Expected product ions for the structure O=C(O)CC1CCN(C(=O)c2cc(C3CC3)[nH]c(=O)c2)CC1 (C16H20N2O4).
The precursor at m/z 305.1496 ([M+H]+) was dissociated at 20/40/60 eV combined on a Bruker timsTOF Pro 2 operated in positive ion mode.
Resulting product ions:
s (over 30%) at m/z 305.151.
m (5 to 30%) at m/z 79.055 91.055 106.066 134.061 136.076 162.056 287.140.
